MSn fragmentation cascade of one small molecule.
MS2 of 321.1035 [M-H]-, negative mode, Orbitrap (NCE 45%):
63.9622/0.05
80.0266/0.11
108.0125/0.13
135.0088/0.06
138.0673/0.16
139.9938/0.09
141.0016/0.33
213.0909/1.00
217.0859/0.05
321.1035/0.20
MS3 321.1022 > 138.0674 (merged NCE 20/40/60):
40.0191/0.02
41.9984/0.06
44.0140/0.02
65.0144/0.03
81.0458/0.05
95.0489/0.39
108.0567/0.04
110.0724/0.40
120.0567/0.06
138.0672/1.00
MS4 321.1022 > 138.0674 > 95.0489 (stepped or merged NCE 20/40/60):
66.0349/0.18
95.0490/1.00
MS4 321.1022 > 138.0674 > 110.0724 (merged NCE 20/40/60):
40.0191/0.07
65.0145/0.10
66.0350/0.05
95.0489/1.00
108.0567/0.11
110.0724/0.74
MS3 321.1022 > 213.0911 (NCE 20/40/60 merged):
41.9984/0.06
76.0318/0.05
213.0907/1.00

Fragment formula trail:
C14H17N4O3S- -(C8H9NO2S)-> C6H8N3O- -(C2H3O)-> C4H5N3-
C14H17N4O3S- -(C8H9NO2S)-> C6H8N3O- -(CO)-> C5H8N3-
Formula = C14H18N4O3S
Smiles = Cc1cc(NC(=O)c2ccc(S(=O)(=O)N(C)C)cc2)n(C)n1
